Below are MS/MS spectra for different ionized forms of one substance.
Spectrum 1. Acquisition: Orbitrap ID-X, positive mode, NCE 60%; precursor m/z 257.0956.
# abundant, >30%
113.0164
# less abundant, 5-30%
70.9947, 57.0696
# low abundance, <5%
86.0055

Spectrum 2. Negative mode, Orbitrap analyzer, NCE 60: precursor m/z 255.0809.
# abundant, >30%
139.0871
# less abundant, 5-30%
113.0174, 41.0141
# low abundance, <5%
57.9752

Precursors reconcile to 256.0883 from 257.0956 as [M+H]+; 256.0882 from 255.0809 as [M-H]-.
Formula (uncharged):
C11H16N2O3S
Interpreted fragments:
from the [M+H]+ precursor, 113.0164 C4H5N2S+, 57.0696 C4H9+
Structure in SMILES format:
CC(C)(C)CC(=O)Nc1nc(CC(=O)O)cs1
